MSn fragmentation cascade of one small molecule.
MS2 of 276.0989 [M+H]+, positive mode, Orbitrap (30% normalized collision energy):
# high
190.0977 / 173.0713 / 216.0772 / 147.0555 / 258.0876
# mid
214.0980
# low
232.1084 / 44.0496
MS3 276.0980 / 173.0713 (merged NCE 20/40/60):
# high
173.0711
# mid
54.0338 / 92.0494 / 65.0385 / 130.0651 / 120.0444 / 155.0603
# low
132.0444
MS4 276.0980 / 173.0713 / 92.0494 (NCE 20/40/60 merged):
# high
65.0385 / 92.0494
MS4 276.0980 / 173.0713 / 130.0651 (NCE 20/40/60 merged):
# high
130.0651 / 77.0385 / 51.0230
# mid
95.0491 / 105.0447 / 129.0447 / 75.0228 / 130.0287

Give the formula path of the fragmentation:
C13H14N3O4+, minus C3H5NO3 gives C10H9N2O+, minus CHNO gives C9H8N+
Molecular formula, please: C13H13N3O4. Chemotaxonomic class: Diazanaphthalenes / Benzodiazines. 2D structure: CC(NC(=O)CC(=O)O)c1nc(=O)c2ccccc2[nH]1.
